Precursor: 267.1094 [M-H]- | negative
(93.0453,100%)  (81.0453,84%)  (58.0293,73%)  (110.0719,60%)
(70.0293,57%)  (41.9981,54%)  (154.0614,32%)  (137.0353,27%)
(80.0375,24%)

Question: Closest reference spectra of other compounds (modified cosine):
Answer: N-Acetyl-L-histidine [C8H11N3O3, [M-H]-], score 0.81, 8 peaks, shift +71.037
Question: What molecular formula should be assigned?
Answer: C11H16N4O4
Question: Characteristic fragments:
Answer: 41.9981 = cyanate
Question: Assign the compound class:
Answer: Hybrid peptides
Question: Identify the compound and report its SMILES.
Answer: c1(CC(NC(=O)CCNC(C)=O)C(=O)O)cnc[nH]1
Question: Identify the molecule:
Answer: Acetylcarnosine
Question: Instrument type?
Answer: Orbitrap ID-X
Question: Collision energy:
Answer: NCE 60%
